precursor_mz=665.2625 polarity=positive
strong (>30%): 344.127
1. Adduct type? [2M+Na]+
2. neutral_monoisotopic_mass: 321.1365
3. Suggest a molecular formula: C20H19NO3
4. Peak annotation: 344.127 C20H19NNaO3+
5. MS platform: Bruker timsTOF Pro 2
6. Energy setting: stepped 20/40/60 eV
7. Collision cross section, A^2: 238.3
